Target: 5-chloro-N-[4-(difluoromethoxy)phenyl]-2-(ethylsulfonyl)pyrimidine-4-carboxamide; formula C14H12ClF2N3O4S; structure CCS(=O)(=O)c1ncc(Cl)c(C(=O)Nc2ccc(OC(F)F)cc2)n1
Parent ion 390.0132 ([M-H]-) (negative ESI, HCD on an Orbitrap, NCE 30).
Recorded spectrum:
63.9618/5 93.0009/76 204.9836/100 248.9728/2
